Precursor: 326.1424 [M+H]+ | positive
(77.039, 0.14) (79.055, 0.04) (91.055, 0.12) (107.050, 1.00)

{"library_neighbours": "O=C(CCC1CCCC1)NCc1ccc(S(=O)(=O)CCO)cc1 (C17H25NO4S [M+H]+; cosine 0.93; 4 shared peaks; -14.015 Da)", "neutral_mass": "325.1348", "candidate_formulas": "C16H23NO4S (+1.1 ppm), C17H24FNS2 (+5.2 ppm), C14H20FN5OS (-6.6 ppm); 37 CHNOPSFCl formulas within 10 ppm", "formula": "C16H23NO4S", "fragments": "107.050 C7H7O+, 91.055 C7H7+, 79.055 C6H7+, 77.039 C6H5+", "diagnostic_ions": "91.055 = benzyl/tropylium, 77.039 = phenyl", "smiles": "O=S(=O)(CCO)c1ccc(CNC2COC3(CCC3)C2)cc1", "instrument": "Bruker timsTOF Pro 2", "collision_energy": "60 eV", "ccs": "187.1"}
